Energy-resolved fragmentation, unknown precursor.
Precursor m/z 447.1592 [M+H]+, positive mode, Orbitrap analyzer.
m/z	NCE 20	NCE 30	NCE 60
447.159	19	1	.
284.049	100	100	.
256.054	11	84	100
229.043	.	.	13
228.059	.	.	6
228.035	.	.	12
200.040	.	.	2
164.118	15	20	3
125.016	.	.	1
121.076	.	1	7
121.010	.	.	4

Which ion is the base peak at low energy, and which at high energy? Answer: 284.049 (C14H10N3O2S+) and 256.054 (C13H10N3OS+), respectively.
Q: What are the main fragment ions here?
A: 284.049 C14H10N3O2S+; 256.054 C13H10N3OS+; 164.118 C9H14N3+
Q: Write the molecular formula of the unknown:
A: C23H22N6O2S
Q: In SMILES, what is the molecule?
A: Cc1nn(CC(=O)N2CCN(c3ccccn3)CC2)c(=O)c2nc(-c3ccccc3)sc12
Q: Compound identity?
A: 7-METHYL-5-{2-OXO-2-[4-(PYRIDIN-2-YL)PIPERAZIN-1-YL]ETHYL}-2-PHENYL-4H,5H-[1,3]THIAZOLO[4,5-D]PYRIDAZIN-4-ONE
